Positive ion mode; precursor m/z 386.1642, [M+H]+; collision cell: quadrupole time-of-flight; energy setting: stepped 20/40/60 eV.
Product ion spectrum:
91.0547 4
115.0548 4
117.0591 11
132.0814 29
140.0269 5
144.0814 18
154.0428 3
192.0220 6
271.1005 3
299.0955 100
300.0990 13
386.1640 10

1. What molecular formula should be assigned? C21H24ClN3O2
2. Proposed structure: Clc1cccc(N2CCC(Nc3ccccc3CN3CCOCC3)C2=O)c1
